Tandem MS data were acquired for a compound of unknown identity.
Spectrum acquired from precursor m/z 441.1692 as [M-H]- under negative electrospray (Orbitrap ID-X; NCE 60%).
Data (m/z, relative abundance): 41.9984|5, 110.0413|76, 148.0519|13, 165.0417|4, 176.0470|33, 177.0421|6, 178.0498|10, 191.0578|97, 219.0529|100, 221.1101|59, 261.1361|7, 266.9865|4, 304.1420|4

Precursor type [M-H]-; M(neutral) = 441.1692 + 1.0073 = 442.1765 Da.
My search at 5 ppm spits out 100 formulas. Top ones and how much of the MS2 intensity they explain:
C21H23FN6O4 0.0 ppm, 99%
C12H25F2N10O4P -0.3 ppm, 99%
C19H25F3N6OS +0.5 ppm, 98%
C14H29ClFN8O3P -1.8 ppm, 98%
C16H24ClFN10O2 +1.9 ppm, 99%
Equal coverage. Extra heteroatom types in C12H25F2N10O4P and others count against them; C21H23FN6O4 stands (0.0 ppm, RDBE 13).
Formulas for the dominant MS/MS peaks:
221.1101 C12H14FN2O-, loss of C9H8N4O3
219.0529 C9H7N4O3-, loss of C12H15FN2O
191.0578 C8H7N4O2-, loss of C13H15FN2O2
177.0421 C7H5N4O2-, loss of C14H17FN2O2
176.0470 C8H6N3O2-, loss of C13H16FN3O2
110.0413 C6H5FN-, loss of C15H17N5O4
41.9984 CNO-, loss of C20H22FN5O3; cyanate
Bond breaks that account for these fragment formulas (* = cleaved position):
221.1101 *N1CCC(C(=O)Nc2cccc(F)c2)CC1
219.0529 *C(=O)CCc1nc2c([nH]1)c(=O)[nH]c(=O)n2C
191.0578 *CCc1nc2c([nH]1)c(=O)[nH]c(=O)n2C
177.0421 *Cc1nc2c([nH]1)c(=O)[nH]c(=O)n2C
Formula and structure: C21H23FN6O4; Cn1c(=O)[nH]c(=O)c2[nH]c(CCC(=O)N3CCC(C(=O)Nc4cccc(F)c4)CC3)nc21
